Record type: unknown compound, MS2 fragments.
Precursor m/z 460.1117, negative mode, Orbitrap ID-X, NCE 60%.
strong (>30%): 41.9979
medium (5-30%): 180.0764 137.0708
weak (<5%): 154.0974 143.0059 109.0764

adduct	[M-H]-
formula	C19H25ClFN3O5S
class	Benzene and substituted derivatives / Halobenzenes
smiles	CCC(C)C(NC(=O)OC(C)(C)C)c1nnc(S(=O)(=O)Cc2c(F)cccc2Cl)o1
